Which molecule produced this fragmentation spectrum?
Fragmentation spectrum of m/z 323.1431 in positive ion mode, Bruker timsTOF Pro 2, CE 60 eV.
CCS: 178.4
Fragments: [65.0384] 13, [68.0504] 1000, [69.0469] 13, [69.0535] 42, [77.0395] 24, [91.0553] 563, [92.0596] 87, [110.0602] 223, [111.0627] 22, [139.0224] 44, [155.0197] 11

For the [M+H]+ case the neutral comes to 323.1431 - 1.0073 = 322.1358 Da.
Note: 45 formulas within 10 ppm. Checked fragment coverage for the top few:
C13H23FN2O4S -1.3 ppm, 97%
C11H17F3N6O2 -2.1 ppm, 97%
C16H22N2O3S +2.2 ppm, 96%
C12H21F2N4O2P -3.7 ppm, 97%
C9H19FN8O2S +7.0 ppm, 97%
On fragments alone C16H22N2O3S and C11H17F3N6O2 are a draw. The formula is C16H22N2O3S (+2.2 ppm, RDBE 7).
Main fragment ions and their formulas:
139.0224 C7H7OS+, loss of C9H16N2O2
110.0602 C6H8NO+, loss of C10H15NO2S
91.0553 C7H7+, loss of C9H16N2O3S
68.0504 C4H6N+, loss of C12H17NO3S
Fragment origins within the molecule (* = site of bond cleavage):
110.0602 *Cc1c(C)noc1C
91.0553 *c1ccc(C)cc1
68.0504 *CNC(C)C*
Everything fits Cc1ccc(S(=O)(=O)CC(C)NCc2c(C)noc2C)cc1, a C16H22N2O3S molecule.
Stereo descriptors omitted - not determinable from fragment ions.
